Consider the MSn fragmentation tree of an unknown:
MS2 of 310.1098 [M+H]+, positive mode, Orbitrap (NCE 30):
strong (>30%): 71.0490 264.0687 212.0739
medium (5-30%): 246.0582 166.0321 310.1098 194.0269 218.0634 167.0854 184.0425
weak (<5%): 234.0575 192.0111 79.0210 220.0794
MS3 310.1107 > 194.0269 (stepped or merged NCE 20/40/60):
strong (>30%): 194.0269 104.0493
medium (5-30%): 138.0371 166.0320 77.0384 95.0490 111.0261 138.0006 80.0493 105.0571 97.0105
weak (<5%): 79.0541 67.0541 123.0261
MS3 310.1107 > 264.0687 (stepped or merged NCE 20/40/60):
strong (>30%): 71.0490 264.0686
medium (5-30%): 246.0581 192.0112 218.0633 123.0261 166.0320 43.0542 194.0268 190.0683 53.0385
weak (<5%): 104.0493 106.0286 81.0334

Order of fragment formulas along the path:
C15H20NO4S+ -(C6H12O2)-> C9H8NO2S+
C15H20NO4S+ -(C2H6O)-> C13H14NO3S+
Based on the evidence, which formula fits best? C15H19NO4S
Which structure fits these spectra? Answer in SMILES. CCOC(=O)c1c(NC(=O)C2CCCO2)sc2c1CCC2
